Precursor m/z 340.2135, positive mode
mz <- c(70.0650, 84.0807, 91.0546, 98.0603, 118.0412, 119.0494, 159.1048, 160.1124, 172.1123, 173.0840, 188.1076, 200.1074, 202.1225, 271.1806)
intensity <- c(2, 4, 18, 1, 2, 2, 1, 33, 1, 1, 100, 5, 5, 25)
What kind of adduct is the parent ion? [M+H]+
Candidate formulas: C11H27ClFN9 (+0.1 ppm), C19H25N5O (+0.9 ppm), C14H31FN3O3P (-7.3 ppm), C13H30ClN5O3 (+7.4 ppm), C19H30FNOS (+8.9 ppm); 23 CHNOPSFCl formulas within 10 ppm
Provide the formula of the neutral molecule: C19H25N5O
What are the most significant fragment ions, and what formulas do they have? 271.1806 C17H23N2O+; 202.1225 C13H16NO+; 200.1074 C13H14NO+; 188.1076 C12H14NO+; 160.1124 C11H14N+; 91.0546 C7H7+; 84.0807 C5H10N+
Which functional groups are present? amide, tertiary amine, benzene ring, pyrrolidine
Propose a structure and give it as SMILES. O=C(c1ccc(CN2CCCC2Cn2cncn2)cc1)N1CCCC1
Instrument: Bruker timsTOF Pro 2
Energy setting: 40 eV
CCS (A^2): 176.6
